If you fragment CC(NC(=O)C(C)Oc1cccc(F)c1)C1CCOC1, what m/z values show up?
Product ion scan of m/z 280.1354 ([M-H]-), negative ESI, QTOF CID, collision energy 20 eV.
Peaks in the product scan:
110.0407 = 43; 111.0247 = 1000; 168.1031 = 39; 208.1150 = 716; 280.1396 = 72
Collision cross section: 165.1
